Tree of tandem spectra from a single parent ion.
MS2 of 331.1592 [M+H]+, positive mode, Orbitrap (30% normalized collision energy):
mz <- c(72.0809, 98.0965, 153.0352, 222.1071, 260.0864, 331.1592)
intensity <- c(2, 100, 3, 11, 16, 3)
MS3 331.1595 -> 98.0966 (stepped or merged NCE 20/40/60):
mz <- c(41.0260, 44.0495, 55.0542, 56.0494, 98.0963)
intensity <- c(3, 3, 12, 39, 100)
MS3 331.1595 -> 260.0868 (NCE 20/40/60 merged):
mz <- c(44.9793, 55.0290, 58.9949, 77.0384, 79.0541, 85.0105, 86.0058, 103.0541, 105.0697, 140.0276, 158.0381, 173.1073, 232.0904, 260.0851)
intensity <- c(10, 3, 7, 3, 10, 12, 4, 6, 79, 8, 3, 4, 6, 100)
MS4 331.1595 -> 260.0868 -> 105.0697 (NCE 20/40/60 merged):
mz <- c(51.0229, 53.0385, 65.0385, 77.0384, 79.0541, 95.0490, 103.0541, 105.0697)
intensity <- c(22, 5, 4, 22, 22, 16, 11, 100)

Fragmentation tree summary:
C17H23N4OS+ -(C11H11N3OS)-> C6H12N+
C17H23N4OS+ -(C4H9N)-> C13H14N3OS+ -(C5H5N3OS)-> C8H9+
1. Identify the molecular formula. C17H22N4OS
2. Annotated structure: Cc1ccccc1Cc1n[nH]c(SCCN2CCCC2)nc1=O
